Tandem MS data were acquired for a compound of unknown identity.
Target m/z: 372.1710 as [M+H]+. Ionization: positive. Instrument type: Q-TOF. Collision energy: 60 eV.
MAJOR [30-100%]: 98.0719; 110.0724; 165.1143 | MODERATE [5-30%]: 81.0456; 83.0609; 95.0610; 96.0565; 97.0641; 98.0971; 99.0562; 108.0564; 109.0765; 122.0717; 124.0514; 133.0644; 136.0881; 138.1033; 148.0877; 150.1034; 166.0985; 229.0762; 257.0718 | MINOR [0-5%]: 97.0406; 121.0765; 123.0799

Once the [M+H]+ adduct is accounted for, M = 372.1710 - 1.0073 = 371.1637 Da.
Taking C15H25N5O4S from the 72 candidates at 10 ppm (+2.7 ppm error, RDBE 6).
The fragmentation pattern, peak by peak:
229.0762 C8H13N4O2S+, loss of C7H13NO2
165.1143 C8H13N4+, loss of C7H13NO4S
150.1034 C8H12N3+, loss of C7H14N2O4S
124.0514 C5H6N3O+, loss of C10H20N2O3S
110.0724 C5H8N3+, loss of C10H18N2O4S
108.0564 C5H6N3+, loss of C10H20N2O4S
98.0719 C4H8N3+, loss of C11H18N2O4S
97.0641 C6H9O+, loss of C9H17N5O3S
96.0565 C4H6N3+, loss of C11H20N2O4S
Substructures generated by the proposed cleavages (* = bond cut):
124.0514 *C(=O)N(*)c1ccnn1C
110.0724 *CN(*)c1ccnn1C
108.0564 *CN(*)c1ccnn1C
98.0719 *N(*)c1ccnn1C
Structure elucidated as CC1CN(S(=O)(=O)NC2CCCN(c3ccnn3C)C2=O)CC(C)O1; its formula is C15H25N5O4S.
